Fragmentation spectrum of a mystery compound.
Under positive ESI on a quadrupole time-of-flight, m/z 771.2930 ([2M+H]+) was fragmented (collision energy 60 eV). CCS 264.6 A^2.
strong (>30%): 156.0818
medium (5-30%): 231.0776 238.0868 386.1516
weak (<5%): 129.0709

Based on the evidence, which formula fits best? C23H19N3O3. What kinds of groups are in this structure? amide, lactam, benzene ring. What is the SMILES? O=C1CN(C(=O)C2CC(=O)N(c3cccc4ccccc34)C2)c2ccccc2N1.
